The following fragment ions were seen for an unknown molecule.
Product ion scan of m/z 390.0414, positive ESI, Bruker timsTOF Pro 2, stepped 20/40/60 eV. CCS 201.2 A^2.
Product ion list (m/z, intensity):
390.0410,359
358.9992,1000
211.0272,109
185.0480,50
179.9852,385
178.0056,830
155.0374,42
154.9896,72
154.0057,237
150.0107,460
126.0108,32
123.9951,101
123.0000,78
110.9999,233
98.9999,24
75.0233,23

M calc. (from [M+H]+): 390.0414 - 1.0073 = 389.0341 Da
Got 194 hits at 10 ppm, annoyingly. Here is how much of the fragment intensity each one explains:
C11H13Cl2N9OS +0.1 ppm, 100%
C13H10ClF2N5O5 +0.7 ppm, 100%
C18H13Cl2N3O3 +1.9 ppm, 100%
Equal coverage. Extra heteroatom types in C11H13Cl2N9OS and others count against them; C18H13Cl2N3O3 stands (+1.9 ppm, RDBE 13).
So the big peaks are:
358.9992 C17H9Cl2N2O3+, loss of methylamine (CH5N)
211.0272 C9H8ClN2O2+, loss of C9H6ClNO
179.9852 C8H3ClNO2+, loss of C10H11ClN2O
178.0056 C9H5ClNO+, loss of C9H9ClN2O2
154.0057 C7H5ClNO+, loss of C11H9ClN2O2
150.0107 C8H5ClN+, loss of C10H9ClN2O3
110.9999 C6H4Cl+, loss of C12H10ClN3O3
Record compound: N-[3-chloro-4-(methylcarbamoyl)phenyl]-3-(3-chlorophenyl)-1,2-oxazole-5-carboxamide [C18H13Cl2N3O3] CNC(=O)c1ccc(NC(=O)c2cc(-c3cccc(Cl)c3)no2)cc1Cl
